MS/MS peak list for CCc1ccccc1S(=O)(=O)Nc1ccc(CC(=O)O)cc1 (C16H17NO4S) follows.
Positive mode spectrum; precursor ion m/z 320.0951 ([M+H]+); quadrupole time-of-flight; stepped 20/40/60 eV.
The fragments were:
{105.070, 24} "C8H9+"
{106.066, 100} "C7H8N+"
{151.064, 51} "C8H9NO2+"
CCS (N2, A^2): 187.0
